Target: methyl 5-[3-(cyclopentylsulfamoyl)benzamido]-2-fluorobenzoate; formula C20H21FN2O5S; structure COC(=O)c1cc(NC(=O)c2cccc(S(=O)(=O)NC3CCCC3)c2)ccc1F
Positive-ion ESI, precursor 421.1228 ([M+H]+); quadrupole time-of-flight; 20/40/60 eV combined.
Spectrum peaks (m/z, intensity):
184.0073 (0.18)
188.0513 (0.23)
196.0566 (0.28)
212.0510 (0.19)
240.0461 (0.54)
321.0342 (1.00)
353.0601 (0.38)
389.0964 (0.21)
